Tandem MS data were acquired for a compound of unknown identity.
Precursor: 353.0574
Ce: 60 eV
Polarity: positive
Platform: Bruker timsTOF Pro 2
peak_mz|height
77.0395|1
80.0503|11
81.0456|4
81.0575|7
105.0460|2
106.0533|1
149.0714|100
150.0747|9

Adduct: [M+H]+
Neutral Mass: 352.0494
Precursor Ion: C15H15Cl2N4O2+
Fragments: 149.0714 C8H9N2O+, 81.0456 C4H5N2+
Formula: C15H14Cl2N4O2
Groups: amide; benzene ring; pyrazole; aryl chloride
Smiles: Cn1nc(C(=O)Nc2cc(C(N)=O)c(Cl)cc2Cl)cc1C1CC1
